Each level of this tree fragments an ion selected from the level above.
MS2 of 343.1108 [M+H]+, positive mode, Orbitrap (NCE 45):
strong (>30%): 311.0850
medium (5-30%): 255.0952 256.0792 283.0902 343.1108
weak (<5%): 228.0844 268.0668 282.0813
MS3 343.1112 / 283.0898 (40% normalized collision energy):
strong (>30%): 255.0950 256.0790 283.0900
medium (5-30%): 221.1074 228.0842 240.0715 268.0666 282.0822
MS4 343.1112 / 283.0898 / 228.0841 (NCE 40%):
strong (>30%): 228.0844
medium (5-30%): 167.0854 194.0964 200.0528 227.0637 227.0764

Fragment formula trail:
C18H19N2O3S+, minus C2H4O2 gives C16H15N2OS+, minus C2HNO gives C14H14NS+
formula	C18H18N2O3S
smiles	COC(=O)c1sc2nc3c(c(-c4ccc(C)o4)c2c1N)CCCC3
